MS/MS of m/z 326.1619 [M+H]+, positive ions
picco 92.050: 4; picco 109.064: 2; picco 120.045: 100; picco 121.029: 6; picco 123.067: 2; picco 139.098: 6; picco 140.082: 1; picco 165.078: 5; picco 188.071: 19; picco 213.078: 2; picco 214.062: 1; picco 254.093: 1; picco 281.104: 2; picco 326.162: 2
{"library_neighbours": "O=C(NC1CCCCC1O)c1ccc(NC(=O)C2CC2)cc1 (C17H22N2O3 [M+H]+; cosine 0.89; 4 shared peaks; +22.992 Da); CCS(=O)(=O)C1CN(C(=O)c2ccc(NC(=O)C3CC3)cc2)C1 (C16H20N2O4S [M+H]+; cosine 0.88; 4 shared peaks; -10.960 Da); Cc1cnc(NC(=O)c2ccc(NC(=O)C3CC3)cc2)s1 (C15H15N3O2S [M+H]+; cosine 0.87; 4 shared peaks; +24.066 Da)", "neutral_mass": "325.1539", "candidate_formulas": "C17H19N5O2 (+2.3 ppm), C15H29Cl2NO2 (-9.0 ppm), C11H24ClN5O4 (+9.0 ppm); 31 CHNOPSFCl formulas within 10 ppm", "formula": "C17H19N5O2", "precursor_ion": "C17H20N5O2+", "fragments": "188.071 C11H10NO2+; 165.078 C7H9N4O+; 139.098 C6H11N4+; 120.045 C7H6NO+; 92.050 C6H6N+", "smiles": "CN(C)c1ncncc1NC(=O)c1ccc(NC(=O)C2CC2)cc1", "name": "4-cyclopropaneamido-N-[4-(dimethylamino)pyrimidin-5-yl]benzamide", "instrument": "Bruker timsTOF Pro 2", "collision_energy": "40 eV", "ccs": "188.9"}
